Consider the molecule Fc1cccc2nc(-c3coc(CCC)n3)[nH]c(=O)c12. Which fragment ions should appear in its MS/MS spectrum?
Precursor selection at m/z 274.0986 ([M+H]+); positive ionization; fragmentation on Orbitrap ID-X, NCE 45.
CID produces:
(55.0542 9%); (82.0650 100%); (138.0349 73%); (147.0352 51%); (148.0193 12%); (149.0508 9%); (150.0349 17%); (165.0458 76%);
(177.0459 18%); (195.0564 14%); (204.0567 35%); (217.0646 69%); (229.0773 18%); (246.1037 54%); (274.0988 37%)
